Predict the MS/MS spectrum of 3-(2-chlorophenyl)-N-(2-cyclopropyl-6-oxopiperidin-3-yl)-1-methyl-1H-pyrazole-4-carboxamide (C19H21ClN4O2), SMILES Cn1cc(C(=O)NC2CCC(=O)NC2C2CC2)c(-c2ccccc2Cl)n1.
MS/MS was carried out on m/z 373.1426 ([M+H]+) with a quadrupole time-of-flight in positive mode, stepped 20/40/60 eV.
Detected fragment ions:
strong (>30%): 219.0324 [C11H8ClN2O+]
medium (5-30%): 150.0114 178.0062 373.1425 [C19H22ClN4O2+]
weak (<5%): 137.1084 [C8H13N2+] 184.0635 236.0587 [C11H11ClN3O+]
